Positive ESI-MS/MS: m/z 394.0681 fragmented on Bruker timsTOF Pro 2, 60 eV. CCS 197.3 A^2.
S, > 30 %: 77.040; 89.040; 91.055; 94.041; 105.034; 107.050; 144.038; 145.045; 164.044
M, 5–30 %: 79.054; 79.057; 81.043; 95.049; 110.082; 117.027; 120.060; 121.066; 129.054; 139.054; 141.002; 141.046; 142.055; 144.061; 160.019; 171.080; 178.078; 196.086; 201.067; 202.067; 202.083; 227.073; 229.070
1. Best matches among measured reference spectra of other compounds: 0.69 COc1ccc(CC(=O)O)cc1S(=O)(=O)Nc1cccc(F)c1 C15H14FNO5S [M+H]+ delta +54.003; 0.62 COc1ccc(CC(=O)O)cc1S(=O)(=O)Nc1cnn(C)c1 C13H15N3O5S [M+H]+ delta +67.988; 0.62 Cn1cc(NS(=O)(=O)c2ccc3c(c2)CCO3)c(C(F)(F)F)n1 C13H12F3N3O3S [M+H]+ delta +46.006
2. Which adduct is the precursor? [M+H]+
3. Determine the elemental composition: C14H14F3N3O5S
4. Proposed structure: COc1ccc(CC(=O)O)cc1S(=O)(=O)Nc1cn(C)nc1C(F)(F)F
